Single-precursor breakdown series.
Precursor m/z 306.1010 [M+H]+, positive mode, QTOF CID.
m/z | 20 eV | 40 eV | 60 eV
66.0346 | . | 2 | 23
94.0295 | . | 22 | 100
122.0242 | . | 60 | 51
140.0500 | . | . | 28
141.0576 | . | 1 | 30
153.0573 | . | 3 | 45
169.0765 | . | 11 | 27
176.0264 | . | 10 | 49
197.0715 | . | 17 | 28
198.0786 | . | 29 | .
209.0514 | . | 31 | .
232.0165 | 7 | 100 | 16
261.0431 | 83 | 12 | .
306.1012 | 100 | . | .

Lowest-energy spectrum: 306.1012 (C15H17ClN3O2+) on top. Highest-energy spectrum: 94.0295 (C5H4NO+) on top.
1. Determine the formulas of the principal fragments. 261.0431 C13H10ClN2O2+; 232.0165 C12H7ClNO2+; 197.0715 C12H9N2O+; 169.0765 C11H9N2+; 122.0242 C6H4NO2+; 94.0295 C5H4NO+; 66.0346 C4H4N+
2. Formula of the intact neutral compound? C15H16ClN3O2
3. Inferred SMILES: CN(C)Cc1cc(NC(=O)c2cc[nH]c(=O)c2)ccc1Cl
